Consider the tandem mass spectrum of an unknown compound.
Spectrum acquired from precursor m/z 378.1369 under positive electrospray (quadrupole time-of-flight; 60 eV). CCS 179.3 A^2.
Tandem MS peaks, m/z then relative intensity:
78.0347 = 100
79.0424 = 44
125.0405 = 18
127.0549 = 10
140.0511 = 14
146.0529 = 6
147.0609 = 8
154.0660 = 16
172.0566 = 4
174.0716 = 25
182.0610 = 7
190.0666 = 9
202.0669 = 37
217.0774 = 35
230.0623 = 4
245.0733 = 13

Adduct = [M+H]+
Formula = C20H16FN5O2
Groups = amide; benzene ring; pyridine; aryl fluoride
Smiles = O=C(Cn1nnc2ccccc21)NCc1ccc(Oc2cccnc2)c(F)c1
